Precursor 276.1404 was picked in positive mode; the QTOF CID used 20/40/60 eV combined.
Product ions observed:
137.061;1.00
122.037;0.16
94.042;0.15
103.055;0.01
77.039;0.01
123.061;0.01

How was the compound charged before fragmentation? [M+H]+
Monoisotopic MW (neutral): 275.1322
What's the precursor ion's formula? C16H19FNO2+
Propose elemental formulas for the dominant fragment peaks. 137.061 C8H9O2+; 122.037 C7H6O2+; 94.042 C6H6O+
Looking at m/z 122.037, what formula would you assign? C7H6O2+
What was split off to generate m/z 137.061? C8H10FN
Best-fit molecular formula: C16H18FNO2
DBE: 8
What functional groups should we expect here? phenol; methoxy; secondary amine; benzene ring; aryl fluoride
Any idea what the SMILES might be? COc1ccc(CNC(C)c2ccccc2F)cc1O
